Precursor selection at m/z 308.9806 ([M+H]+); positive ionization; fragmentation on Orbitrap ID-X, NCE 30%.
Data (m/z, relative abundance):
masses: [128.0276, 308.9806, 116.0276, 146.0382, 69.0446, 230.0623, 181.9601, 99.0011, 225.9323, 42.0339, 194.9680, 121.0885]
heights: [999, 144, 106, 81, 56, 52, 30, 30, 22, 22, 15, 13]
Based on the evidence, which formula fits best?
C11H9BrN4S
Which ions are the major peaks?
230.0623 C11H10N4S+, 181.9601 C7H5BrN+, 128.0276 C4H6N3S+, 116.0276 C3H6N3S+
What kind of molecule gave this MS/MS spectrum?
Organosulfur compounds > Thioethers > Aryl thioethers
Propose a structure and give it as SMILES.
Cc1nnc2n1N=C(c1ccc(Br)cc1)CS2
